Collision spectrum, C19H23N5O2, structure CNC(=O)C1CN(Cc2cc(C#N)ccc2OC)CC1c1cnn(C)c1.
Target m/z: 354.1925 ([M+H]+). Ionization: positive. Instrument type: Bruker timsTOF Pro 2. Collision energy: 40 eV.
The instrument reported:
[89.0386,8] | [95.0604,8] | [116.0497,74] | [118.0653,13] | [144.0558,6] | [146.0605,100] | [148.0875,6] | [149.0719,5]
Ion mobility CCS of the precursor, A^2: 191.0
